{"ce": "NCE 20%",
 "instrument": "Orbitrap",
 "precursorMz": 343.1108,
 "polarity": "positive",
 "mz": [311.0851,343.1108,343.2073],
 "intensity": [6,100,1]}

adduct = [M+H]+
formula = C18H18N2O3S
smiles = COC(=O)c1sc2nc3c(c(-c4ccc(C)o4)c2c1N)CCCC3
